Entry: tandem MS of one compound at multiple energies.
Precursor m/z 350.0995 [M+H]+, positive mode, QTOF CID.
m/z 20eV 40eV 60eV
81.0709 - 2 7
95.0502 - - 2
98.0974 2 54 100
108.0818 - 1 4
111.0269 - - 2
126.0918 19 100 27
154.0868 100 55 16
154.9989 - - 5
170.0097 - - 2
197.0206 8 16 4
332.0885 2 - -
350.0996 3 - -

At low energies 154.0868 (C8H12NO2+) dominates the spectrum; 98.0974 (C6H12N+) does so at high energies.
{"formula": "C16H19N3O2S2", "smiles": "Cc1ccc(-c2csc(NC(=O)CN3CCCCCC3=O)n2)s1"}
